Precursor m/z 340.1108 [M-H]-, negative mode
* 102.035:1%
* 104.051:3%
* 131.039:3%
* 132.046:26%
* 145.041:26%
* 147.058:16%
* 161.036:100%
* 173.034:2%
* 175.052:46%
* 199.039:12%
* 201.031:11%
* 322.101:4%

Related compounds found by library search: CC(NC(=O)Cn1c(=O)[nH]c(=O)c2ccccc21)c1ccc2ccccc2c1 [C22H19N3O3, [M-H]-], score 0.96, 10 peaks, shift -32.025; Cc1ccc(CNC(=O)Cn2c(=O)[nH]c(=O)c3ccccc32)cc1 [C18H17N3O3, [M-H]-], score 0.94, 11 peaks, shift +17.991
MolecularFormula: C18H16FN3O3
Precursor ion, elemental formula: C18H15FN3O3-
Peak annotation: 322.101 C18H13FN3O2-; 201.031 C10H5N2O3-; 175.052 C9H7N2O2-; 145.041 C8H5N2O-; 132.046 C8H6NO-; 104.051 C7H6N-
Which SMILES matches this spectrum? CC(NC(=O)Cn1c(=O)[nH]c(=O)c2ccccc21)c1ccc(F)cc1
Instrument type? Bruker timsTOF Pro 2
CE: 40 eV
Collision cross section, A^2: 178.5
